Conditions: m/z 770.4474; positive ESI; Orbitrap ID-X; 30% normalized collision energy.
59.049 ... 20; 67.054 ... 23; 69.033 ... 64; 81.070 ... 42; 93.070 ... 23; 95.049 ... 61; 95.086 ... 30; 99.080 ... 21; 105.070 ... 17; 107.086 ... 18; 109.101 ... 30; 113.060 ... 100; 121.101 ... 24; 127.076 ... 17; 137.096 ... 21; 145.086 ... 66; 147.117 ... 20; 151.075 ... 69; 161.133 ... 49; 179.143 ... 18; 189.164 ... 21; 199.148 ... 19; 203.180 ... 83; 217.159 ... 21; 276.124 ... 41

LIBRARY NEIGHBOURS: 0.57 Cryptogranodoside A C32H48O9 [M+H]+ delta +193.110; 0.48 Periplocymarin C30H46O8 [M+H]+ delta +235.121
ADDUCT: [M+H]+
FORMULA: C43H63NO11
FRAGMENTS: 161.133 C12H17+, 151.075 C9H11O2+, 145.086 C7H13O3+, 113.060 C6H9O2+, 95.086 C7H11+, 95.049 C6H7O+, 81.070 C6H9+, 69.033 C4H5O+
CLASS: Milbemycins
SMILES: COC1CC(OC2C(C)=CCC3CC(CC4(CCC(C)C(C5CCCCC5)O4)O3)OC(=O)C3C=C(C)C(=NO)C4OCC(=CC=CC2C)C34O)OC(C)C1O
NAME: selamectin
